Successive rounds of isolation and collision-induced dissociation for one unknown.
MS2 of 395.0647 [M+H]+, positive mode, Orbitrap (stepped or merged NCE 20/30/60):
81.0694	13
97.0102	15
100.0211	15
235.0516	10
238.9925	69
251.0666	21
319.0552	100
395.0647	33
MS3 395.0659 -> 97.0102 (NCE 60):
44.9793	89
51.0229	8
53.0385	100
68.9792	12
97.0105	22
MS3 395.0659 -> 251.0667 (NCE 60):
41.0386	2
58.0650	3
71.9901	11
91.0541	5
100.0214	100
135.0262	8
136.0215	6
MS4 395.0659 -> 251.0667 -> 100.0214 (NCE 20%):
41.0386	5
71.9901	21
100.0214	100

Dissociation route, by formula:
C18H20ClN2O2S2+ -(C13H15ClN2O2S)-> C5H5S+
C18H20ClN2O2S2+ -(C6H5ClO2)-> C12H15N2S2+ -(C8H9NS)-> C4H6NS+
formula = C18H19ClN2O2S2
smiles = CC1(C)CC2(CC(c3cccs3)c3cc(Cl)c(O)cc3O2)NC(=S)N1
